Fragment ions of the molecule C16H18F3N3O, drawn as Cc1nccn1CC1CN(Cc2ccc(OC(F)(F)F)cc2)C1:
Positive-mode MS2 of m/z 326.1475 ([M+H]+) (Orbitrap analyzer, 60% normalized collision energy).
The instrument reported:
68.9944=3% <CF3+>
82.0647=5% <C5H8N+>
83.0600=4% <C4H7N2+>
109.0443=14%
123.0913=24% <C7H11N2+>
131.0598=4% <C8H7N2+>
175.0364=100% <C8H6F3O+>
198.0525=4% <C10H7F3N+>
211.0604=3% <C11H8F3N+>
239.0792=8%
